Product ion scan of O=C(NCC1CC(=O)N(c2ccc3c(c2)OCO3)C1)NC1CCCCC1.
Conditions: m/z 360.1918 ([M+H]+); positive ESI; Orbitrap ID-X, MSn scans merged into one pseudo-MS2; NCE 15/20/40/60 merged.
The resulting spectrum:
# +++, above 30% of base peak
137.0470 [C7H7NO2+],235.1077 [C12H15N2O3+]
# ++, 5-30%
52.0307 [C4H4+],79.0415 [C5H5N+],98.0599 [C5H8NO+],136.0392 [C7H6NO2+],188.0705 [C11H10NO2+],218.0812 [C12H12NO3+]
